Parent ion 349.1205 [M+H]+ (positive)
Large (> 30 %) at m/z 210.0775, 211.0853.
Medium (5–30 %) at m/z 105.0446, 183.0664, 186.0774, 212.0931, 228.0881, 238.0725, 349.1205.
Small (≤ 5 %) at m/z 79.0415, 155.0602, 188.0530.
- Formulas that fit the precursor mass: C10H14F6N6O (-0.3 ppm), C18H13FN6O (-0.8 ppm), C9H19ClF2N6O4 (+2.3 ppm), C15H14F2N6O2 (-4.0 ppm); 46 CHNOPSFCl formulas within 5 ppm
- Chemical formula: C18H13FN6O
- Determine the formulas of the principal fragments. 238.0725 C12H8N5O+; 212.0931 C11H10N5+; 210.0775 C11H8N5+
- Output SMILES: Cc1c(C(=O)Nc2ccc(F)cc2)cnc2nc(-c3cccnc3)nn12
- Which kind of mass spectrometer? Orbitrap ID-X
- Collision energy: 60% (normalized)
